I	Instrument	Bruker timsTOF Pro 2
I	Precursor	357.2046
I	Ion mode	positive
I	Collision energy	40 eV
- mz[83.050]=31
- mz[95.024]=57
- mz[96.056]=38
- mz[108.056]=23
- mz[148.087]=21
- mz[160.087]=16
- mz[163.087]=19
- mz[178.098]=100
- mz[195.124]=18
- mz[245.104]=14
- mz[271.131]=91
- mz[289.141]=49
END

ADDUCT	[M+H]+
FORMULA	C18H24N6O2
FRAGMENTS	271.131 C13H15N6O+, 178.098 C9H12N3O+, 95.024 C4H3N2O+
RDBE	10
SMILES	O=C(NC1CCOCC1Nc1ccncn1)c1ccnn1C1CCCC1
